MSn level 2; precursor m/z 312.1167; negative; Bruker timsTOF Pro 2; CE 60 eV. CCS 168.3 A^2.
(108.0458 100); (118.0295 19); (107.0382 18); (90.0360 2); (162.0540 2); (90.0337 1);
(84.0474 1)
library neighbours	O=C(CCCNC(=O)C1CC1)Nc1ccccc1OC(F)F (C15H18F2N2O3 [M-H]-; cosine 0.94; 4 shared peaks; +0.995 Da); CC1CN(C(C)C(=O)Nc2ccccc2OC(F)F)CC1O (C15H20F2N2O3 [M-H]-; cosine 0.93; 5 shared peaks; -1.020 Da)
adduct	[M-H]-
candidate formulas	C14H17F2N3O3 (+0.6 ppm), C16H21ClFNO2 (-1.6 ppm), C14H17F6N (-8.1 ppm), C12H19N5O3S (+10.0 ppm); 36 CHNOPSFCl formulas within 10 ppm
formula	C14H17F2N3O3
precursor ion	C14H16F2N3O3-
fragments	118.0295 C7H4NO-; 108.0458 C6H6NO-; 107.0382 C6H5NO-
groups	amide; lactam; tertiary amine; benzene ring; piperazine
smiles	CC(C(=O)Nc1ccc(OC(F)F)cc1)N1CCNC(=O)C1
name	N-[4-(difluoromethoxy)phenyl]-2-(3-oxopiperazin-1-yl)propanamide
